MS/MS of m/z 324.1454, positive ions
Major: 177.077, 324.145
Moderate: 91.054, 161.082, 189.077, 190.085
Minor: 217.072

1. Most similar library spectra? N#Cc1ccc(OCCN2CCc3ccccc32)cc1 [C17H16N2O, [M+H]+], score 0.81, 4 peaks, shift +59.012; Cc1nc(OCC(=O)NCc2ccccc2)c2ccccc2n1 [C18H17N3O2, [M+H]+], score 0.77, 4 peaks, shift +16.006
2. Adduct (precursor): [M+H]+
3. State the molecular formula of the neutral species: C17H17N5O2
4. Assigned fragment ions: 217.072 C10H9N4O2+, 190.085 C9H10N4O+, 189.077 C9H9N4O+, 177.077 C8H9N4O+, 161.082 C8H9N4+, 91.054 C7H7+
5. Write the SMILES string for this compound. c1nc2nc3n(c2c(=O)n1CC(=O)NCc1ccccc1)CCC3
6. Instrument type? Orbitrap ID-X
7. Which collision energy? stepped or merged NCE 20/60
